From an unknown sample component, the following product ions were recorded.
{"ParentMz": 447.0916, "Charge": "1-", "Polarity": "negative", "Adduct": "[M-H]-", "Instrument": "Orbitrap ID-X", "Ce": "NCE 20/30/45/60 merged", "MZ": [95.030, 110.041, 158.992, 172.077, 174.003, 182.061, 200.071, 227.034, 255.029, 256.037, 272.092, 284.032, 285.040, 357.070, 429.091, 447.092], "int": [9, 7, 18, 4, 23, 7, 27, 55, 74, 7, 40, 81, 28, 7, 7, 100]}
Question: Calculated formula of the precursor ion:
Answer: C21H19O11-
Question: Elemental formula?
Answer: C21H20O11
Question: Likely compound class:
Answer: Phenylpropanoids and polyketides > Flavonoids > Flavonoid glycosides
Question: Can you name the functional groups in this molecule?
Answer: phenol; alcohol; glycoside; benzene ring
Question: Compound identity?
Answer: Astragalin
Question: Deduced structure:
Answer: O1C(CO)C(O)C(O)C(O)C1Oc1c(-c2ccc(O)cc2)oc2cc(O)cc(O)c2c1=O
Question: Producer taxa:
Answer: Camellia sinensis, Phaseolus vulgaris, Ginkgo biloba, among others
